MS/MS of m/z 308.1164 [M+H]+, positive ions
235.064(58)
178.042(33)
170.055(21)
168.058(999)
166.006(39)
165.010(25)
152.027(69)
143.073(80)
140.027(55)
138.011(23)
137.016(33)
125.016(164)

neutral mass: 307.1088
formula: C15H18ClN3O2
fragments: 168.058 C9H11ClN+; 143.073 C10H9N+; 125.016 C7H6Cl+
diagnostic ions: 125.016 = chlorobenzyl
smiles: c1cc(C(C(=O)NCc2cc(C)on2)N(C)C)ccc1Cl
name: 2-(4-chlorophenyl)-2-(dimethylamino)-N-[(5-methyl-1,2-oxazol-3-yl)methyl]acetamide
instrument: Bruker timsTOF Pro 2
collision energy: 40 eV
ccs: 174.2
